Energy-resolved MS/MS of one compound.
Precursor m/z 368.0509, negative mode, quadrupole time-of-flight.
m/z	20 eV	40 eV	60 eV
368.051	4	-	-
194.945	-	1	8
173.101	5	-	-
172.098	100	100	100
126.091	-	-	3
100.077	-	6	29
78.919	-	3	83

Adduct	[M-H]-
Fragments	172.098 C8H14NO3-; 100.077 C5H10NO-; 78.919 Br-
Formula	C16H20BrNO4
Smiles	O=C(O)CCN(C(=O)Cc1ccccc1Br)C1CCOCC1
Name	3-[2-(2-bromophenyl)-N-(oxan-4-yl)acetamido]propanoic acid
